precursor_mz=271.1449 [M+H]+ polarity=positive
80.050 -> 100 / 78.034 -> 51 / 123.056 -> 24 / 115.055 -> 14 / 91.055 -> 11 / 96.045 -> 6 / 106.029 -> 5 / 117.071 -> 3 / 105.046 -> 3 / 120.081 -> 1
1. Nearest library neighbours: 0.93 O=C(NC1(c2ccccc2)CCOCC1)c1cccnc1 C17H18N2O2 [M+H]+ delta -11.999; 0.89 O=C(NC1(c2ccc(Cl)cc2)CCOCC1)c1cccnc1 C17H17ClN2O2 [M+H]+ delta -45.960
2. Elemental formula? C16H18N2O2
3. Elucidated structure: c1ccc(C(C)(COC)NC(=O)c2cccnc2)cc1
4. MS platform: Bruker timsTOF Pro 2
5. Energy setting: 60 eV
6. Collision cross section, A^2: 171.2
